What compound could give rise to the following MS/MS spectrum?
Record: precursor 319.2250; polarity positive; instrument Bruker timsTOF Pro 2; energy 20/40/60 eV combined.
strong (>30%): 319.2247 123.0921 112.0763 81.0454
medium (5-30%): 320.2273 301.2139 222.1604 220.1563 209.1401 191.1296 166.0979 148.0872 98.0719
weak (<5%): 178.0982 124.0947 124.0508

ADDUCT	[M+H]+
FORMULA	C16H26N6O
SMILES	CC(C)n1ccnc1CN1CCCC(O)(Cc2nncn2C)C1
